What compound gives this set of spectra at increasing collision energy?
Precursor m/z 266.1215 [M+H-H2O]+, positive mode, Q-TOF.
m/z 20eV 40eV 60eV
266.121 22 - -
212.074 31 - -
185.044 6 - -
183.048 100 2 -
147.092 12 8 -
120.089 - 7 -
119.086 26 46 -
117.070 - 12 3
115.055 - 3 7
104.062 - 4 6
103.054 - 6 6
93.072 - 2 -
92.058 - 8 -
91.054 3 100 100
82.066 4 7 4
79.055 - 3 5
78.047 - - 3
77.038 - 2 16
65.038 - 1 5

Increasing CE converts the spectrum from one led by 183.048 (C9H11O2S+) to one led by 91.054 (C7H7+).
Fragments	212.074 C10H14NO2S+, 183.048 C9H11O2S+, 119.086 C9H11+, 117.070 C9H9+, 91.054 C7H7+, 77.038 C6H5+
Formula	C14H21NO3S
Smiles	CCCc1ccc(S(=O)(=O)N2CCC(O)CC2)cc1
Name	1-(4-propylbenzenesulfonyl)piperidin-4-ol
